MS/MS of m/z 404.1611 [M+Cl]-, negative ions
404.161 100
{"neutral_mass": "369.1913", "candidate_formulas": "C18H23N7O2 (+1.0 ppm), C10H24F5N7O2 (+1.4 ppm), C14H28FN3O7 (+1.5 ppm), C15H24FN7O3 (-2.1 ppm), C17H27N3O6 (+4.6 ppm); 25 CHNOPSFCl formulas within 5 ppm", "formula": "C18H23N7O2", "instrument": "Orbitrap ID-X", "collision_energy": "NCE 20%"}
